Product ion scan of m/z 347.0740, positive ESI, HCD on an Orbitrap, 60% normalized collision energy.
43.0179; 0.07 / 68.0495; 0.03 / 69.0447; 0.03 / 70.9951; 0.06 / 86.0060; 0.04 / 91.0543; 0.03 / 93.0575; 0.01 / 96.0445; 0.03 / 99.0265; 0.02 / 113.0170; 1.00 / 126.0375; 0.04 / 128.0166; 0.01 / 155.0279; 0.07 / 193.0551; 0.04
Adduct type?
[M+H]+
Chemical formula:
C14H14N6OS2
Which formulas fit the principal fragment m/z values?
155.0279 C6H7N2OS+, 113.0170 C4H5N2S+, 43.0179 C2H3O+
What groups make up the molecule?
amide; thioether; pyridine; thiazole
Translate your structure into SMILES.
CC(=O)Nc1nc(CSc2nnc(-c3ccncc3)n2C)cs1
Library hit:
N-[4-({[4-methyl-5-(pyridin-4-yl)-4H-1,2,4-triazol-3-yl]sulfanyl}methyl)-1,3-thiazol-2-yl]acetamide
